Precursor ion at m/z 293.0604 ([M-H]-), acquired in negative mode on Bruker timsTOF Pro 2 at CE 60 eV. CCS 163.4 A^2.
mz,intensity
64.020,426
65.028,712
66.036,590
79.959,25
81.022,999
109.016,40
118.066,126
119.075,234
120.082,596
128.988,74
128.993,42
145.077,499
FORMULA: C13H14N2O4S
SMILES: Cc1ccc(NS(=O)(=O)c2c[nH]c(C(=O)O)c2)cc1C
